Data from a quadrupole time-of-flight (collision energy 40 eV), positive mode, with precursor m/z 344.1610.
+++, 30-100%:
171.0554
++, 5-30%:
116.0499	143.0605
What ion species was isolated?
[M+H]+
What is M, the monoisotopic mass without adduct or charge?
343.1532
Calculated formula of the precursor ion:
C18H22N3O4+
Which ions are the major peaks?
171.0554 C10H7N2O+, 143.0605 C9H7N2+, 116.0499 C8H6N+
Can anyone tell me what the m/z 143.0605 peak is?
C9H7N2+
Which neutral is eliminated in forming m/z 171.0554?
C8H15NO3
Molecular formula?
C18H21N3O4
What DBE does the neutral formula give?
10
Which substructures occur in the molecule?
carboxylic acid, amide, benzene ring, pyrazole
Report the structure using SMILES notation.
C(=O)(O)CCN(C(=O)c1ccc(-n2cccn2)cc1)C1CCOCC1
